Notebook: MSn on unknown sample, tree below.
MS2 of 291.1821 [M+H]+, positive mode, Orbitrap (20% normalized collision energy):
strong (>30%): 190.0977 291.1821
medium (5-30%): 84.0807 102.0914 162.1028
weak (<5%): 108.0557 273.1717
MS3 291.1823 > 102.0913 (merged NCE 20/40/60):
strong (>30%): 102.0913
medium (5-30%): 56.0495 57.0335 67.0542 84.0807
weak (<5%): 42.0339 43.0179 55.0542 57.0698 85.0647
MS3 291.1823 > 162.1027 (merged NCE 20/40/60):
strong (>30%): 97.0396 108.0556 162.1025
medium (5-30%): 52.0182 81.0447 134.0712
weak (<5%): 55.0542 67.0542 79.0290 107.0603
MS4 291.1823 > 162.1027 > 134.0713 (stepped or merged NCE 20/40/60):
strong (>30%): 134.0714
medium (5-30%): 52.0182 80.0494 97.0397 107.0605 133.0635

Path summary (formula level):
C15H23N4O2+ -(C10H11N3O)-> C5H12NO+
C15H23N4O2+ -(C6H11NO2)-> C9H12N3+ -(C2H4)-> C7H8N3+
1. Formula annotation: C15H22N4O2
2. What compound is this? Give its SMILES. O=C(C1CCN(c2cnccn2)CC1)N1CCCC1CO
